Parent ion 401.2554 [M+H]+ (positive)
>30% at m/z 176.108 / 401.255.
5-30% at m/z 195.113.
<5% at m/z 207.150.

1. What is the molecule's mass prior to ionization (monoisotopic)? 400.2474
2. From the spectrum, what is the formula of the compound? C22H32N4O3
3. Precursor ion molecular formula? C22H33N4O3+
4. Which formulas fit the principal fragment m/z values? 195.113 C10H15N2O2+; 176.108 C11H14NO+
5. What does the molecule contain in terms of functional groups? amide, aniline nitrogen, urea, benzene ring, piperidine, morpholine
6. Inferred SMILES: CN(Cc1ccccc1N1CCOCC1)C(=O)NC1CCN(C(=O)C2CC2)CC1
7. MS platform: Bruker timsTOF Pro 2
8. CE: 20 eV
9. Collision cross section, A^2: 199.0
